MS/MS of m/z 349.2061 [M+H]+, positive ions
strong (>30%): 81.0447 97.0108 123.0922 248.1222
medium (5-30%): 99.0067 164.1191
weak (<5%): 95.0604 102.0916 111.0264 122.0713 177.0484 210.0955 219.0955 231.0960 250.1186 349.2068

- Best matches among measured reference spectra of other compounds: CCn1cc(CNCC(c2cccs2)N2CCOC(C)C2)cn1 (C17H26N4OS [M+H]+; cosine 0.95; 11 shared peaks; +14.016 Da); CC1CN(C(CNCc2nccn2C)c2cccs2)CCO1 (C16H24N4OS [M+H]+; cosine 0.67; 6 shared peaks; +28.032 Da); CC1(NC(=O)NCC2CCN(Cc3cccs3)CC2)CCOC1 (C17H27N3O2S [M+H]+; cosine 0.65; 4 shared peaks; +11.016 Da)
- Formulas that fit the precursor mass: C18H28N4OS (+1.3 ppm), C13H23F3N8 (-2.7 ppm), C15H26F6N2 (-3.4 ppm), C20H26F2N2O (-7.2 ppm), C18H33FOS2 (+9.0 ppm); 31 CHNOPSFCl formulas within 10 ppm
- Identify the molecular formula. C18H28N4OS
- Structural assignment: CCCn1cc(CNCC(c2cccs2)N2CCOC(C)C2)cn1
- Which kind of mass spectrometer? Bruker timsTOF Pro 2
- CE: 20/40/60 eV combined
- Collision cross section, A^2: 181.4
